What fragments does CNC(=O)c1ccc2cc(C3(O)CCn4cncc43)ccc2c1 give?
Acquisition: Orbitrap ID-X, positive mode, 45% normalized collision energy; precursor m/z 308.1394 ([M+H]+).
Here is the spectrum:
strong (>30%): 186.092 [C12H12NO+] 113.035 95.024 [C4H3N2O+]
medium (5-30%): 308.140 [C18H18N3O2+] 280.109 [C16H14N3O2+] 212.071 [C13H10NO2+] 155.049 [C11H7O+] 129.070 [C10H9+]
weak (<5%): 168.081 [C12H10N+] 58.029 [C2H4NO+]
